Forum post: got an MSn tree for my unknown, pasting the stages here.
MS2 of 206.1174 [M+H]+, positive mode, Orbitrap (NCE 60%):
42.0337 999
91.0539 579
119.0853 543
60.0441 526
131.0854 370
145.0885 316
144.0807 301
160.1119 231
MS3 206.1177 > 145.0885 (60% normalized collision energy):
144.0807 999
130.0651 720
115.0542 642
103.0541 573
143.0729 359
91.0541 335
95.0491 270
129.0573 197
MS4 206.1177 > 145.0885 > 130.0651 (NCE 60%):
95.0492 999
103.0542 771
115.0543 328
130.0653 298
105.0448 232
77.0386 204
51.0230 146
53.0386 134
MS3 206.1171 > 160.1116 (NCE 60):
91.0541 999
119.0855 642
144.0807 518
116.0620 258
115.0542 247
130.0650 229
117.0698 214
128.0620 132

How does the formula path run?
C12H16NO2+ -(C2H5O2)-> C10H11N+ -(CH3)-> C9H8N+
C12H16NO2+ -(CH2O2)-> C11H14N+
FORMULA	C12H15NO2
SMILES	Cc1cccc2c1CCN(CC(=O)O)C2
